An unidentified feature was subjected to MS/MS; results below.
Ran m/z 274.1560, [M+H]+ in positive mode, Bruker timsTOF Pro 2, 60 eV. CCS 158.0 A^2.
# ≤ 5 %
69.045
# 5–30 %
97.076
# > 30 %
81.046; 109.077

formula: C15H19N3O2
smiles: CCn1ccnc1CNCC1COc2ccccc2O1
